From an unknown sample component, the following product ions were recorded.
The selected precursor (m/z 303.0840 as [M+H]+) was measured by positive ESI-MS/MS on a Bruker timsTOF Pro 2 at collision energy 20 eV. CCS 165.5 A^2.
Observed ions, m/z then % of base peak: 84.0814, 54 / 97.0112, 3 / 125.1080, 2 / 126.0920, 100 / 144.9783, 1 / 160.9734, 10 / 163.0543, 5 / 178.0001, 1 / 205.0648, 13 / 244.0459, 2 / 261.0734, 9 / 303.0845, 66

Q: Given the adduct [M+H]+, what is the neutral mass? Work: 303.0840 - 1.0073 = 302.0767 Da.
Note: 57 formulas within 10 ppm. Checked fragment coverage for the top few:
C10H12F2N6OS +1.9 ppm, 89%
C12H18N2O3S2 +2.8 ppm, 99%
C7H19ClN6OS2 +5.6 ppm, 90%
C9H16F2N2O5S +6.4 ppm, 94%
Fragments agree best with C12H18N2O3S2, which has 5 rings plus double bonds and a +2.8 ppm error.
Working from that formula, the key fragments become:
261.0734 C10H17N2O2S2+, loss of ketene (C2H2O)
205.0648 C7H13N2O3S+, loss of C5H6S
163.0543 C5H11N2O2S+, loss of C7H8OS
160.9734 C5H5O2S2+, loss of C7H14N2O
126.0920 C7H12NO+, loss of C5H7NO2S2
84.0814 C5H10N+, loss of C7H9NO3S2; tetrahydropyridinium (piperidine type)
Structural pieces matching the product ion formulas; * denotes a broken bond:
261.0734 *N1CCC(NS(=O)(=O)c2ccc(C)s2)CC1
205.0648 *S(=O)(=O)NC1CCN(C(C)=O)CC1
163.0543 *N1CCC(NS(*)(=O)=O)CC1
160.9734 *S(=O)(=O)c1ccc(C)s1
Thus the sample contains N-(1-acetylpiperidin-4-yl)-5-methylthiophene-2-sulfonamide (C12H18N2O3S2), drawn as CC(=O)N1CCC(NS(=O)(=O)c2ccc(C)s2)CC1.
